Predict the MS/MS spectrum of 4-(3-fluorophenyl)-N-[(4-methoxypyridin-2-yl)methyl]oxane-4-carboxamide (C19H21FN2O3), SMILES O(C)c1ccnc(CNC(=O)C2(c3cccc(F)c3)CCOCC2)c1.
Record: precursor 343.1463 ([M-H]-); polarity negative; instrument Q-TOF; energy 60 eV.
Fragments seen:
147.062=1.00[C10H8F-] 121.046=0.91[C8H6F-] 177.072=0.65[C11H10FO-] 175.056=0.56[C11H8FO-] 101.039=0.42[C8H5-] 135.061=0.41[C9H8F-] 159.061=0.32[C11H8F-] 179.089=0.20[C11H12FO-] 145.047=0.12[C10H6F-] 149.040=0.10[C9H6FO-] 159.067=0.10[C10H9NO-] 145.043=0.06 148.034=0.04[C9H5FO-] 149.076=0.03[C10H10F-]
